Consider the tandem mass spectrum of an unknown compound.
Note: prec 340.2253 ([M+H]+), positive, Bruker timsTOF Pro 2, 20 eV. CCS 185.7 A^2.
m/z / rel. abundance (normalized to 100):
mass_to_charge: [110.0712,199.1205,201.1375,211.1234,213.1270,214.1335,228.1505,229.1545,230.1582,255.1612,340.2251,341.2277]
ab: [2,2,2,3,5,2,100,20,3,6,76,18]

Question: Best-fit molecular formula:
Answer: C18H25N7
Question: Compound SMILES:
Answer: CCCc1c(NCc2nnnn2C(C)C)cnn1-c1ccccc1C
